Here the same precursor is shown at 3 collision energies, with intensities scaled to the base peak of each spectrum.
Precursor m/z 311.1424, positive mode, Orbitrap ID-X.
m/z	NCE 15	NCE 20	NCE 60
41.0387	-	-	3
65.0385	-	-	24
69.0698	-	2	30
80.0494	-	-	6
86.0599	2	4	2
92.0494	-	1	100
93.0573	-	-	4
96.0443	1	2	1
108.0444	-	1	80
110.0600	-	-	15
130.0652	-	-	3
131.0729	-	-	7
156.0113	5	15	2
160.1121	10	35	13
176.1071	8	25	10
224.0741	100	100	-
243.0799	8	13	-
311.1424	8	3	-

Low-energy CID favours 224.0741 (C11H14NO2S+), whereas high-energy CID favours 92.0494 (C6H6N+).
Which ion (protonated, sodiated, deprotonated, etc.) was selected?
[M+H]+
State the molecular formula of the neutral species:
C15H22N2O3S
Deduced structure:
O=S(=O)(c1ccc(NC2CCCC2)cc1)N1CCOCC1
